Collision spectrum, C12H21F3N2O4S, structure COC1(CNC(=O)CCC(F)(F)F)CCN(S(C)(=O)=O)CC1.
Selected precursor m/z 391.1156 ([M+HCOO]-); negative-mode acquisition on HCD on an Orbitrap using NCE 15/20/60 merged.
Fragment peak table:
44.998	53
63.962	4 O2S-
78.986	20 CH3O2S-
79.006	8 C4HNO-
93.997	18 CH4NO2S-
99.012	13
100.020	4 C4H3FNO-
118.066	8
119.050	9
146.061	10
189.070	2 C7H13N2O2S-
226.055	5 C10H12NO3S-
305.098	14 C12H18FN2O4S-
325.104	68 C12H19F2N2O4S-
345.110	100 C12H20F3N2O4S-
391.116	5
